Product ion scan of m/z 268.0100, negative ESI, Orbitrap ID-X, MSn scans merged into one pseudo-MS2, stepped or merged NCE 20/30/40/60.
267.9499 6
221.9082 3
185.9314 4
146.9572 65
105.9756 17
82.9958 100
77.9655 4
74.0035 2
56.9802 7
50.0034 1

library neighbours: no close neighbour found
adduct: [M-H]-
formula: C11H11NO3S2
fragments: 146.9572 C4H3O2S2-, 82.9958 C4H3S-
name: N-(4-hydroxyphenyl)-N-methylthiophene-2-sulfonamide
smiles: CN(c1ccc(O)cc1)S(=O)(=O)c1cccs1
